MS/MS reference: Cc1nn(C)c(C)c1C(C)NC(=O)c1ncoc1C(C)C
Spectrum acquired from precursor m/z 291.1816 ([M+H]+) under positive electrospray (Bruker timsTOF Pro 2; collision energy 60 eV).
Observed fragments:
77.039 ... 9 / 79.055 ... 7 / 80.050 ... 34 <C5H6N+> / 81.058 ... 25 <C5H7N+> / 82.066 ... 19 <C5H8N+> / 94.066 ... 14 <C6H8N+> / 95.061 ... 7 <C5H7N2+> / 96.081 ... 8 <C6H10N+> / 107.061 ... 10 <C6H7N2+> / 109.077 ... 9 <C6H9N2+> / 110.061 ... 6 <C6H8NO+> / 111.092 ... 22 <C6H11N2+> / 121.077 ... 29 <C7H9N2+> / 122.084 ... 30 <C7H10N2+> / 137.108 ... 100 <C8H13N2+> / 138.055 ... 30 <C7H8NO2+>
